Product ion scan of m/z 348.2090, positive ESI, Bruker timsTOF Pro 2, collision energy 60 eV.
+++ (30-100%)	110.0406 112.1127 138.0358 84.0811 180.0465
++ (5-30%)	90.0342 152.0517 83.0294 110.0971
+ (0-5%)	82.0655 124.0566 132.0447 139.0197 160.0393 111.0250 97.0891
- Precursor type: [M+H]+
- Which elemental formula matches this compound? C19H26FN3O2
- SMILES: CCN1CCC(N(C(=O)c2ccc(F)c(NC(C)=O)c2)C2CC2)CC1
